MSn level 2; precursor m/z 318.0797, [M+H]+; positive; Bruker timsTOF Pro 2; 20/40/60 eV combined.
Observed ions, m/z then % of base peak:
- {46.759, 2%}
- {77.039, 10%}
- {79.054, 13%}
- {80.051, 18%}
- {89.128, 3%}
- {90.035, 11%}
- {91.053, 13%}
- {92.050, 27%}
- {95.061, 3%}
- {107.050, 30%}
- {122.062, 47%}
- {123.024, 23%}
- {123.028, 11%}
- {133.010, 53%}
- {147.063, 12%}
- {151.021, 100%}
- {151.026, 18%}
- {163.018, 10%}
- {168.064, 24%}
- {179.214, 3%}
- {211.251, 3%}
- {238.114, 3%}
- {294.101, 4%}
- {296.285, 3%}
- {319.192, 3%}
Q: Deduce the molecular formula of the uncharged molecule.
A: C16H15NO4S
Q: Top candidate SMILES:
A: O(CC(=O)O)c1cccc(NC(=O)C2CC2c2ccsc2)c1
Q: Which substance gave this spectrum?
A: rac-2-{3-[(1R,2R)-2-(thiophen-3-yl)cyclopropaneamido]phenoxy}acetic acid
